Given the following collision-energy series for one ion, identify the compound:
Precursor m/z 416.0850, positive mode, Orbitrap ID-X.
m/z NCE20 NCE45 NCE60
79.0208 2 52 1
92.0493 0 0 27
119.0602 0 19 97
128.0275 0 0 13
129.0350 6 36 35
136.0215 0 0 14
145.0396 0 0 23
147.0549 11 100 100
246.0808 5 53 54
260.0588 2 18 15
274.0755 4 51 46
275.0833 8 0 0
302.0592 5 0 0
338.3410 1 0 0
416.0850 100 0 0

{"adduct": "[M+H]+", "fragments": "274.0755 C12H12N5OS+, 260.0588 C11H10N5OS+, 246.0808 C11H12N5S+, 92.0493 C6H6N+", "formula": "C18H17N5O3S2", "smiles": "CCc1nnc2sc(-c3ccc(OC)c(NS(=O)(=O)c4ccccc4)c3)nn12"}
